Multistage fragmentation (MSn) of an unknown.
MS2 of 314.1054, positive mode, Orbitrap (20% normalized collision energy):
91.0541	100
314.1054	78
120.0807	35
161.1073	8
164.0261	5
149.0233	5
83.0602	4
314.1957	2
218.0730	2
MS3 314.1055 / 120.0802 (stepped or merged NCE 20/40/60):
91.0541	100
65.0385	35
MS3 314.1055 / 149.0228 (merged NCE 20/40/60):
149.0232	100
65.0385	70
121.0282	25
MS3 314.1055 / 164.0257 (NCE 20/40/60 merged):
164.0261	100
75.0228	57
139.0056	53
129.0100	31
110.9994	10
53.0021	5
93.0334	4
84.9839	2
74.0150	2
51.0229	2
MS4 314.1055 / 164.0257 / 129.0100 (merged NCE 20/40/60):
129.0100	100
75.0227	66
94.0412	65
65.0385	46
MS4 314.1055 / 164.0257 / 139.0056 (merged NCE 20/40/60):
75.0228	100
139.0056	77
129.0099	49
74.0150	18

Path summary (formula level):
C17H17ClN3O+, minus C9H7ClN2O gives C8H10N+
Q: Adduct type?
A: [M+H]+
Q: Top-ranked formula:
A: C17H16ClN3O
Q: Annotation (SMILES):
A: N#CCCN(Cc1ccccc1)C(=O)Nc1ccc(Cl)cc1
